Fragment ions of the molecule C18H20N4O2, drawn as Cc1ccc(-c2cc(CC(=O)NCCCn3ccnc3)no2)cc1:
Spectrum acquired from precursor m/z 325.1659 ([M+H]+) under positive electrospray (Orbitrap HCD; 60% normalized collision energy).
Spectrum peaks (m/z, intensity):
Mid-size peaks (5-30%): 117.069,199.086 [C12H11N2O+],211.087 [C13H11N2O+],239.118 [C15H15N2O+]
Big peaks (>30%): 200.071 [C12H10NO2+],119.049,137.071 [C7H9N2O+],144.080 [C10H10N+]
